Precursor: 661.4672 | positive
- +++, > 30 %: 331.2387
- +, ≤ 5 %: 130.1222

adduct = [2M+H]+
formula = C20H30N2O2
smiles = CC1(C)CN(C(=O)NC2CCCC(c3ccccc3)C2)CCC1O
instrument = Bruker timsTOF Pro 2
collision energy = 20 eV
ccs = 262.6
